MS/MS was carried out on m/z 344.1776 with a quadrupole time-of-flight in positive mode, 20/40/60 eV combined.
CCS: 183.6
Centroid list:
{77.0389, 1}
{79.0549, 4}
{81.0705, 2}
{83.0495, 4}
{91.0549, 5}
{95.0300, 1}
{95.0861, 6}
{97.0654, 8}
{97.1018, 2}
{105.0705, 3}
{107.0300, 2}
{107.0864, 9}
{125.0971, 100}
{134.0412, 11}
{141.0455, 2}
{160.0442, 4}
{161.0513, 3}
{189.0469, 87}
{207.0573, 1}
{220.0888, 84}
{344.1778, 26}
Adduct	[M+H]+
Formula	C19H22FN3O2
Smiles	CN(C(=O)c1ccn(-c2ccc(F)cc2)n1)C1C2CCOC2C1(C)C
Name	N-{7,7-dimethyl-2-oxabicyclo[3.2.0]heptan-6-yl}-1-(4-fluorophenyl)-N-methyl-1H-pyrazole-3-carboxamide
